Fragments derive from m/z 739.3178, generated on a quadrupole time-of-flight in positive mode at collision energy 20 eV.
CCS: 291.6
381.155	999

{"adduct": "[2M+Na]+", "formula": "C18H22N4O4"}
